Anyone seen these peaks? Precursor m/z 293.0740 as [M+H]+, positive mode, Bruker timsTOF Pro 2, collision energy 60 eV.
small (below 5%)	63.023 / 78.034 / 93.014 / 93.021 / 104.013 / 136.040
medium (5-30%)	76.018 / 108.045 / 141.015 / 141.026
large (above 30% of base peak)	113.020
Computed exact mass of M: 292.0659. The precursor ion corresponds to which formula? C14H11F2N2O3+. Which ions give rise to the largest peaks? 141.015 C7H3F2O+; 113.020 C6H3F2+; 76.018 C5H2N+. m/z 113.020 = C6H3F2+. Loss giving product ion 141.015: C7H8N2O2. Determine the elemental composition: C14H10F2N2O3. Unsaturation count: 10. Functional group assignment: ester, amide, methoxy, benzene ring, pyridine, aryl fluoride. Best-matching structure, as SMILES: O=C(OC)c1ccnc(NC(=O)c2ccc(F)c(F)c2)c1.
